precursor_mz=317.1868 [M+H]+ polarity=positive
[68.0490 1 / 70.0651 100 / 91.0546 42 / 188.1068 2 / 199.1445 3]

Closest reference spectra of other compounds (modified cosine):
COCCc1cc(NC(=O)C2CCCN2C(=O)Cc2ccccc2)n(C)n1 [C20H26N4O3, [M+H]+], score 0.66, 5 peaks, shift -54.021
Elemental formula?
C18H24N2O3
Annotate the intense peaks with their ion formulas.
91.0546 C7H7+, 70.0651 C4H8N+
What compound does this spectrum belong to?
N-(oxan-4-yl)-1-(2-phenylacetyl)pyrrolidine-2-carboxamide
Predicted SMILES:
O=C(NC1CCOCC1)C1CCCN1C(=O)Cc1ccccc1
Instrument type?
Bruker timsTOF Pro 2
CE:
40 eV
CCS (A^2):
179.3
